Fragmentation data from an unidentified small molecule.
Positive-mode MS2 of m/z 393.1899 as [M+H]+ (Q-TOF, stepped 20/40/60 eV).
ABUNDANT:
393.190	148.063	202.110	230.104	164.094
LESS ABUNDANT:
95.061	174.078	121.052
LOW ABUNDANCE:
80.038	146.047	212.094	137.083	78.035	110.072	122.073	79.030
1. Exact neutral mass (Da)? 392.1822
2. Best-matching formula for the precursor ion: C18H21N10O+
3. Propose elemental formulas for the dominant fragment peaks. 230.104 C11H12N5O+, 202.110 C10H12N5+, 164.094 C7H10N5+, 148.063 C6H6N5+, 95.061 C5H7N2+
4. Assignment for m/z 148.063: C6H6N5+
5. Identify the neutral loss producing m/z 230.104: C7H9N5
6. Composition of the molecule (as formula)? C18H20N10O
7. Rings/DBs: 14
8. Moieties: aniline nitrogen; piperidine
9. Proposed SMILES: CN(C)c1cnc(-c2noc(C3CCN(c4ccc5nncn5n4)CC3)n2)cn1
